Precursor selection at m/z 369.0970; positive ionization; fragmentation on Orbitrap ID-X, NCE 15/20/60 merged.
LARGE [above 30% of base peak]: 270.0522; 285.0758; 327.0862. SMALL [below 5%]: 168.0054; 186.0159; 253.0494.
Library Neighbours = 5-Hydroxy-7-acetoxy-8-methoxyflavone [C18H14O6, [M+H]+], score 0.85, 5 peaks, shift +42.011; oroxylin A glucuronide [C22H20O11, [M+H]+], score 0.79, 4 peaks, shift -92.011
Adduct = [M+H]+
Candidate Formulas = C20H16O7 (+0.3 ppm), C12H17F5O7 (+0.8 ppm), C14H23ClFN2O2PS (+1.9 ppm), C11H21ClF3N2O4P (+4.8 ppm); 74 CHNOPSFCl formulas within 5 ppm
Formula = C20H16O7
Class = Phenylpropanoids and polyketides / Flavonoids
Smiles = COc1c(OC(C)=O)cc(OC(C)=O)c2c(=O)cc(-c3ccccc3)oc12
Name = 5,7-Diacetoxy-8-methoxyflavone
